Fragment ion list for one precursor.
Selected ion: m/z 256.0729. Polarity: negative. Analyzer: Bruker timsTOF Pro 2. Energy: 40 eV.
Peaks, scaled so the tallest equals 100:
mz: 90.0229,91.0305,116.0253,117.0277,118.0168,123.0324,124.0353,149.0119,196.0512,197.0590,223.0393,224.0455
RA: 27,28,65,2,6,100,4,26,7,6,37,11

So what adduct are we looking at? [M-H]-
Formula: C13H11N3O3
SMILES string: COc1ccc(O)c(NC(=O)c2cc(C#N)c[nH]2)c1
